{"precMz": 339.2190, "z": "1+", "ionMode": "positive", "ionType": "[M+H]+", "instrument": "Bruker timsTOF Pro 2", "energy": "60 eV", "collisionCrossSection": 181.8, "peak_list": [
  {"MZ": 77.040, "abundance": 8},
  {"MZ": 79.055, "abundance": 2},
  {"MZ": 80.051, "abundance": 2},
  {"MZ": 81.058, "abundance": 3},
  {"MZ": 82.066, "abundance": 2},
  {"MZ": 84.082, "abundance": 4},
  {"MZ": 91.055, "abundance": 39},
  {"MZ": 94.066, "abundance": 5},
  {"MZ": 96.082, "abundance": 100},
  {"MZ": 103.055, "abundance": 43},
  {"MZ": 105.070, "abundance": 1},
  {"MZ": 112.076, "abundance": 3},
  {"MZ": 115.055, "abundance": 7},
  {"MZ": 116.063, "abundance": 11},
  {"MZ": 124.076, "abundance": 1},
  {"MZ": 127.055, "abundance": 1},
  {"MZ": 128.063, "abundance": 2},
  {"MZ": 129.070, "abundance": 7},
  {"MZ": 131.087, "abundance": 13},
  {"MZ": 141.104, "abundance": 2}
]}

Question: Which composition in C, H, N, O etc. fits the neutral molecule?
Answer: C20H26N4O
Question: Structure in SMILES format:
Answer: O=C(CN1CCCC1Cn1cccn1)NCC1(c2ccccc2)CC1
